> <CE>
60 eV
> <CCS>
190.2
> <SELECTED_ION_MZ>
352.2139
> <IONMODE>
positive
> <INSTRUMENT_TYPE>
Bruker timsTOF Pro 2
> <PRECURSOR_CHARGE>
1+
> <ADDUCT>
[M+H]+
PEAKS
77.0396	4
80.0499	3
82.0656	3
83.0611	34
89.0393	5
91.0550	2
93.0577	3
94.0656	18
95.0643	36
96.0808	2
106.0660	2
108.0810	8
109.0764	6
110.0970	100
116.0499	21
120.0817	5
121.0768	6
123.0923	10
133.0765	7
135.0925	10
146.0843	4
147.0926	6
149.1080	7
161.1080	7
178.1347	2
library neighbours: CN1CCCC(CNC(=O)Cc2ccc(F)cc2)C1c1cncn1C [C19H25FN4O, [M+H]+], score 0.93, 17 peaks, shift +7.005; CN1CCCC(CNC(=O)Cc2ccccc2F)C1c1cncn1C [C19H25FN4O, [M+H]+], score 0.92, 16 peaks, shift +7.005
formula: C20H25N5O
precursor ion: C20H26N5O+
fragments: 123.0923 C7H11N2+; 116.0499 C8H6N+; 110.0970 C7H12N+; 94.0656 C6H8N+; 83.0611 C4H7N2+
smiles: CN1CCCC(CNC(=O)Cc2ccc(C#N)cc2)C1c1cncn1C
